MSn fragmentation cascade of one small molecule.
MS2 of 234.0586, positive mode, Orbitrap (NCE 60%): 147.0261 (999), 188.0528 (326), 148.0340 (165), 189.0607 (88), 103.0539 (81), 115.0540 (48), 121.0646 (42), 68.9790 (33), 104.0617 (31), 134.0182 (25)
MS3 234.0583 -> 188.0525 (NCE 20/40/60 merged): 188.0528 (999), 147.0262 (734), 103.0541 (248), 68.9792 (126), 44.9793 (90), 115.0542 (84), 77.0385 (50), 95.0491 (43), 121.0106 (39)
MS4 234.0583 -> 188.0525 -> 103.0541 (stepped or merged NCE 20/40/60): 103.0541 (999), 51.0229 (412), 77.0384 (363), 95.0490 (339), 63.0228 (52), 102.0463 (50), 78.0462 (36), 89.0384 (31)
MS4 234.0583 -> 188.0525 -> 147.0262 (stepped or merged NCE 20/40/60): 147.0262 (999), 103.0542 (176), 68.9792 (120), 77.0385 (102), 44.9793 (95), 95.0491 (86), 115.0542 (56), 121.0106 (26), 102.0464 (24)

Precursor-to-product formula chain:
C12H12NO2S+ -(CH2O2)-> C11H10NS+ -(C3H3NS)-> C8H7+
C12H12NO2S+ -(CH2O2)-> C11H10NS+ -(C2H3N)-> C9H7S+
{"adduct": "[M+H]+", "formula": "C12H11NO2S", "smiles": "Cc1nc(-c2ccc(CC(=O)O)cc2)cs1"}
